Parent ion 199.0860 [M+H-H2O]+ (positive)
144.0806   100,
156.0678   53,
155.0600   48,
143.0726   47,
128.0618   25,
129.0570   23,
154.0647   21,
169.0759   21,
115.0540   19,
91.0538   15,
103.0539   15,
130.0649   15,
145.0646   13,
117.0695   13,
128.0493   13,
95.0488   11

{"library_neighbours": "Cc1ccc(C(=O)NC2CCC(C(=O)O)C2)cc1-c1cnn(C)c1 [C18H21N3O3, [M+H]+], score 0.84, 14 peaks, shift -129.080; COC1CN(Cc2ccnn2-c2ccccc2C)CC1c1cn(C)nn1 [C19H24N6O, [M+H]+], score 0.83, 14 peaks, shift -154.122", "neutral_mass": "216.0899", "candidate_formulas": "C9H16ClF3 (+0.1 ppm), C7H13ClN6 (+1.2 ppm), C12H12N2O2 (-2.7 ppm); 4 CHNOPSFCl formulas within 5 ppm", "formula": "C12H12N2O2", "smiles": "Cn1nc(C2CC2C(=O)O)c2ccccc21", "instrument": "Orbitrap ID-X", "collision_energy": "NCE 60%"}
